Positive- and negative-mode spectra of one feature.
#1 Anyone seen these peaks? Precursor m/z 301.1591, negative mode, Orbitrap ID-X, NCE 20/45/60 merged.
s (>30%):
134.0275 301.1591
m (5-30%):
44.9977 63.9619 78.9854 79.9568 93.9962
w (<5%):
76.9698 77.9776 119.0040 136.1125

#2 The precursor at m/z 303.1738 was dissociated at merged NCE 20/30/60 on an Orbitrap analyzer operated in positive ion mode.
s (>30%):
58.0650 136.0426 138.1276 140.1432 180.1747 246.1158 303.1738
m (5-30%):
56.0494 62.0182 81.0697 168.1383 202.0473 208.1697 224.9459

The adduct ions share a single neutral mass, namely 302.1664 from 301.1591 as [M-H]-, 302.1665 from 303.1738 as [M+H]+.
Identify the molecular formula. C14H26N2O3S. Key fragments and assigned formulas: from the [M-H]- precursor, 134.0275 C4H8NO2S-, 93.9962 CH4NO2S-, 79.9568 O3S-, 78.9854 CH3O2S-, 63.9619 O2S-. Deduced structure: CC(C)(NS(C)(=O)=O)C(=O)N1CCC2(CCCC2)CC1. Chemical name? N-(1-{8-azaspiro[4.5]decan-8-yl}-2-methyl-1-oxopropan-2-yl)methanesulfonamide.
